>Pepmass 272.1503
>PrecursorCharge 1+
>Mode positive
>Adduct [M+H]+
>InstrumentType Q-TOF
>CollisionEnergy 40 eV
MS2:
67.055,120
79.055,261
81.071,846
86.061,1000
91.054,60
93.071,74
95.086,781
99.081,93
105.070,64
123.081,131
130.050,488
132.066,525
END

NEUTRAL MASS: 271.1420
PRECURSOR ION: C13H22NO5+
FRAGMENTS: 132.066 C5H10NO3+; 130.050 C5H8NO3+; 123.081 C8H11O+; 95.086 C7H11+; 86.061 C4H8NO+; 81.071 C6H9+; 79.055 C6H7+; 67.055 C5H7+
FORMULA: C13H21NO5
RDBE: 4
GROUPS: carboxylic acid; amide; morpholine
SMILES: C(CC(=O)N1CCOC(C(=O)O)C1)C1CCC(C)O1
